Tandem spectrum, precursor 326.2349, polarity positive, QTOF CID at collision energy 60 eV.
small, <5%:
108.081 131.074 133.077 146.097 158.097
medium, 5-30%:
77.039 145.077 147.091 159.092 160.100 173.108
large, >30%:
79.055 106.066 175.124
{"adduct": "[M+H]+", "neutral_mass": "325.2266", "fragments": "175.124 C11H15N2+; 160.100 C10H12N2+; 145.077 C9H9N2+; 106.066 C7H8N+; 77.039 C6H5+", "formula": "C19H27N5", "rdbe": "9", "smiles": "c1(C)ccc(CNc2ccnc(C(C)(C)C)n2)c(N2CCCC2)n1"}
